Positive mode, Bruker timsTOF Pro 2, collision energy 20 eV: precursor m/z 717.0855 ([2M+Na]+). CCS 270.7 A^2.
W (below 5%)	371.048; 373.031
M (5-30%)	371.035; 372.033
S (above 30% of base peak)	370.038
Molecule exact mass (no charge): 347.0473
Determine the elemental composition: C16H11ClFN3O3
